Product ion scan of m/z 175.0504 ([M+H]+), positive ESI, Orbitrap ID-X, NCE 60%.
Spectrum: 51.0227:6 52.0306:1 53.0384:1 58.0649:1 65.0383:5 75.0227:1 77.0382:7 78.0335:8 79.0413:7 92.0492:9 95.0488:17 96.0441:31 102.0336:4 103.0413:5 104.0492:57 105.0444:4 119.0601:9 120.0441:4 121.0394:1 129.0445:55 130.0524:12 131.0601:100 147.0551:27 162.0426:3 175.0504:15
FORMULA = C9H6N2O2
SMILES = O=C(O)c1cnc2cnccc2c1
NAME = 1,7-NAPHTHYRIDINE-3-CARBOXYLIC ACID
